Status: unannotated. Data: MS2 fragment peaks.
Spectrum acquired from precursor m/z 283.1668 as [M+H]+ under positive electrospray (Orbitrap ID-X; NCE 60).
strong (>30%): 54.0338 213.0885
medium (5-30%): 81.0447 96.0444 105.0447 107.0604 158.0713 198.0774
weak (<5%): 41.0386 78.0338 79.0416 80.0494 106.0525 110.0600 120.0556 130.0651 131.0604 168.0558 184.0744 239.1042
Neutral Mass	282.1593
Precursor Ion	C15H19N6+
Formula	C15H18N6
Rdbe	10
Groups	aniline nitrogen, pyridine
Smiles	CCC(CC)Nc1ccc2nnc(-c3ccccn3)n2n1
